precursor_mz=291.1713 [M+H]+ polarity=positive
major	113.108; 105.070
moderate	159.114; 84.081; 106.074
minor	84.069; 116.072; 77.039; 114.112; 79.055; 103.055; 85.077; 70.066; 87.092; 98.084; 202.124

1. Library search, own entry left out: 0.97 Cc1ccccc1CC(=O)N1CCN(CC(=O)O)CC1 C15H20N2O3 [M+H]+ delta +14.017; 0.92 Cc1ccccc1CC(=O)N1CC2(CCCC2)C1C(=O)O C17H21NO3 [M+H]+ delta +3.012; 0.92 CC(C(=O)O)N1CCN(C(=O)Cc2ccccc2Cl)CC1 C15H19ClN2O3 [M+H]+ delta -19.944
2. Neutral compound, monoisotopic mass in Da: 290.1630
3. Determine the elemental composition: C16H22N2O3
4. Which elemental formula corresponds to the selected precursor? C16H23N2O3+
5. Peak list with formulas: 159.114 C7H15N2O2+; 116.072 C5H10NO2+; 113.108 C6H13N2+; 105.070 C8H9+; 84.081 C5H10N+; 84.069 C4H8N2+; 79.055 C6H7+; 77.039 C6H5+
6. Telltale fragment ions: 77.039 = phenyl
7. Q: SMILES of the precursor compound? Cc1ccc(CC(=O)N2CCN(C(C)C(=O)O)CC2)cc1
8. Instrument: Bruker timsTOF Pro 2
9. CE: 40 eV
10. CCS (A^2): 167.7
